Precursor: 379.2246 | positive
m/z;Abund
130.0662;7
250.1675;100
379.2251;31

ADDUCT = [M+H]+
FORMULA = C21H26N6O
GROUPS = amide; secondary amine; benzene ring; indole; pyrrolidine; pyrimidine
SMILES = CNC(=O)c1nc(C)c(C)c(N2CCC(NCc3cccc4[nH]ccc34)C2)n1
INSTRUMENT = Bruker timsTOF Pro 2
COLLISION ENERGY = 20 eV
CCS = 194.2
